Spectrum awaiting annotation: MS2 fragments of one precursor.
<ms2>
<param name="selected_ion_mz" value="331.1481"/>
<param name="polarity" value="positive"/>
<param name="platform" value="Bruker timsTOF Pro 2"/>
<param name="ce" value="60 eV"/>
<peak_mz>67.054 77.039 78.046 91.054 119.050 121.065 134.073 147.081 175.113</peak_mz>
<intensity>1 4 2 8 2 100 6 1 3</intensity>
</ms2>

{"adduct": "[M+H]+", "formula": "C18H22N2O2S", "smiles": "COc1ccc(C2(C(=O)NCc3csc(C)n3)CCCC2)cc1"}
